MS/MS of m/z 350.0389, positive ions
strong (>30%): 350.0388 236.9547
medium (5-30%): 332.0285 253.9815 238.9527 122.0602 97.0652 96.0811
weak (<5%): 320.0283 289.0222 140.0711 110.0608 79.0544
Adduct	[M+H]+
Formula	C16H16BrNO3
Fragments	332.0285 C16H15BrNO2+, 236.9547 C10H6BrO2+, 97.0652 C6H9O+
Neutral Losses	H2O (water) to 332.0285
Rdbe	9
Smiles	C=CC1OCCC1NC(=O)c1oc2ccc(Br)cc2c1C
Instrument	Bruker timsTOF Pro 2
Collision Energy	20 eV
Ccs	174.4
